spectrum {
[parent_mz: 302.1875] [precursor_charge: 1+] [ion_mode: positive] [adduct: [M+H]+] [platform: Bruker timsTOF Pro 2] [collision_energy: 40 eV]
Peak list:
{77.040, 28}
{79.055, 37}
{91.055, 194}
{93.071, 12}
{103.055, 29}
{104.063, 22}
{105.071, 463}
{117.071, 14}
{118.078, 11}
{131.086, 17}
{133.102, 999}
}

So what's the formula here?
C17H23N3O2
Structure, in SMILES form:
CCCc1cccc(CN2CCN3C(=O)C(=O)NCC3C2)c1
